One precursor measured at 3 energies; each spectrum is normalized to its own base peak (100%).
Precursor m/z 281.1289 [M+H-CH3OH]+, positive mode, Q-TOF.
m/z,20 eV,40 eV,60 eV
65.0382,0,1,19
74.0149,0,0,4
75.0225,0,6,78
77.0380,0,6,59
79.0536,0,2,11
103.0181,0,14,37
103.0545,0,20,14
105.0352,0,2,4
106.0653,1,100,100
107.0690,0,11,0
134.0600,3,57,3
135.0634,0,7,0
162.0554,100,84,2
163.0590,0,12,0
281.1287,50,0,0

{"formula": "C18H20N2O3", "smiles": "CN(CC(=O)NCc1ccco1)C(=O)c1ccc2c(c1)CCC2"}
